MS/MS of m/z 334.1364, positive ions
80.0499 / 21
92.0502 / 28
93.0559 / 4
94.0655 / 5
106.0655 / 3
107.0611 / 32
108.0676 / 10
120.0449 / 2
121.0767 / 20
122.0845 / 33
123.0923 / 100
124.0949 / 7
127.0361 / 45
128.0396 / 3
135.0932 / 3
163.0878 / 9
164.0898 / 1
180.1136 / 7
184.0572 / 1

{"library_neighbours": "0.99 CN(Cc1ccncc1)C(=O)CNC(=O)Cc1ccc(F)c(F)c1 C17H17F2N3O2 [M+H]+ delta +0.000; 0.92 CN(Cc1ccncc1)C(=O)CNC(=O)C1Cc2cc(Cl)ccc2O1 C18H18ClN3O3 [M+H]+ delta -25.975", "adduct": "[M+H]+", "formula": "C17H17F2N3O2", "smiles": "CN(Cc1ccncc1)C(=O)CNC(=O)Cc1c(F)cccc1F", "instrument": "Bruker timsTOF Pro 2", "collision_energy": "40 eV", "ccs": "170.2"}
